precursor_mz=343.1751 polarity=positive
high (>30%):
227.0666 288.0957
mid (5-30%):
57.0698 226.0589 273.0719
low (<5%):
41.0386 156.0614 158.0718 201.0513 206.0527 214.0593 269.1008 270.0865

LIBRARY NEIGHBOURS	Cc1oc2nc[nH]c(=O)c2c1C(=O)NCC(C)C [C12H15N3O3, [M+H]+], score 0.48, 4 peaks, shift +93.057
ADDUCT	[M+H]+
NEUTRAL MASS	342.1667
FORMULA	C16H21F3N4O
SMILES	CC(C)CNC(=O)c1cc2nc(C(C)(C)C)cc(C(F)(F)F)n2n1
NAME	5-tert-butyl-N-(2-methylpropyl)-7-(trifluoromethyl)pyrazolo[1,5-a]pyrimidine-2-carboxamide
INSTRUMENT	Orbitrap ID-X
COLLISION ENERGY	NCE 60
